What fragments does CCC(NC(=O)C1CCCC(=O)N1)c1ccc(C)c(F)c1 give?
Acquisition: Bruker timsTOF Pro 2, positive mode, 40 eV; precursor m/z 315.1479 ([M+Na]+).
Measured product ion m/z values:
    mz:235.001 ab:32
    mz:182.095 ab:30
    mz:176.088 ab:1000 C11H11FN+
    mz:161.063 ab:175
    mz:159.084 ab:45
    mz:159.066 ab:27 C8H10NNaO+
    mz:155.062 ab:36
    mz:154.065 ab:33 C11H8N+
    mz:149.079 ab:76 C10H10F+
    mz:149.072 ab:46
    mz:135.059 ab:44
    mz:133.046 ab:205 C9H6F+
    mz:133.042 ab:106
    mz:131.085 ab:43
    mz:131.083 ab:36
    mz:127.055 ab:31 C10H7+
    mz:109.044 ab:168 C7H6F+
    mz:103.057 ab:33
    mz:101.061 ab:48
    mz:91.055 ab:38
Ion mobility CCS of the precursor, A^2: 175.4
